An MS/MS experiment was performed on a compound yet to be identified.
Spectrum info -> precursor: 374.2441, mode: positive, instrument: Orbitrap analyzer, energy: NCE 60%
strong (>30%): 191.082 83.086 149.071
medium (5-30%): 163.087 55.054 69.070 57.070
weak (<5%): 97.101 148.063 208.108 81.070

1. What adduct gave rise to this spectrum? [M+H]+
2. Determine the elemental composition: C21H31N3O3
3. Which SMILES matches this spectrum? COc1ccc2c(c1)n(CCN)c(=O)n2C(=O)C1CC(C)CCC1C(C)C
